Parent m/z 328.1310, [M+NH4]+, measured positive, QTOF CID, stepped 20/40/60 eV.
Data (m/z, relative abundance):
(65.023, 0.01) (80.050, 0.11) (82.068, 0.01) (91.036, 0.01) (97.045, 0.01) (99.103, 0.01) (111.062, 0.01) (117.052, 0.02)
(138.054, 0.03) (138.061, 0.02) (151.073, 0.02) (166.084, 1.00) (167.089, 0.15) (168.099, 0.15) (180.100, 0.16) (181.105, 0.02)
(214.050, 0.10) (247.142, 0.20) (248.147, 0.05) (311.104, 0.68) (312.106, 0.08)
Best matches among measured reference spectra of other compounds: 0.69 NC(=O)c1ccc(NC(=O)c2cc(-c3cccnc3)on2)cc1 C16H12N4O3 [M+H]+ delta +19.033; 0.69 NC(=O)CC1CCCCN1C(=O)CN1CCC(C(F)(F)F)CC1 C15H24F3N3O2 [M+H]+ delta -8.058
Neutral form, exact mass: 310.0963
Molecular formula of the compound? C12H17F3N2O2S
Annotate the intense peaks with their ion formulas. 311.104 C12H18F3N2O2S+, 168.099 C7H13F3N+, 166.084 C7H11F3N+, 80.050 C5H6N+
Any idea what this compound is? 1-({[3-(2,2,2-trifluoroethyl)piperidin-1-yl]sulfonyl}methyl)cyclopropane-1-carbonitrile
Structure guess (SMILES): N#CC1(CS(=O)(=O)N2CCCC(CC(F)(F)F)C2)CC1
